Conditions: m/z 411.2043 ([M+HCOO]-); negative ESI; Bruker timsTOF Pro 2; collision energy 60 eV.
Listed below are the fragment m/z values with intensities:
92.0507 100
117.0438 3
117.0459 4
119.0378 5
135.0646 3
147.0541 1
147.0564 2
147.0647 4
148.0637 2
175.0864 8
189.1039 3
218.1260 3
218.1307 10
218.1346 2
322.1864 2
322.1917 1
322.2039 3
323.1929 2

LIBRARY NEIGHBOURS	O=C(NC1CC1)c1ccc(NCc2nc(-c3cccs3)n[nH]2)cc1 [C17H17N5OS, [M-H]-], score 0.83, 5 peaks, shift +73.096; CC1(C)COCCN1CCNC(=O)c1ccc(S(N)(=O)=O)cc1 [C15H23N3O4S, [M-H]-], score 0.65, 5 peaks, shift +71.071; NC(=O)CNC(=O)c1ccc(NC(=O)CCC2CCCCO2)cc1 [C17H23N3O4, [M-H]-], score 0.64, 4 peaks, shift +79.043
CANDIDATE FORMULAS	C21H26N4O2 (+1.4 ppm), C20H31ClN2O2 (-3.6 ppm), C19H25F3N4 (+8.1 ppm); 42 CHNOPSFCl formulas within 10 ppm
FORMULA	C21H26N4O2
SMILES	c1cc(NC(N)=O)ccc1C(=O)NCC1CCN(CCc2ccccc2)C1
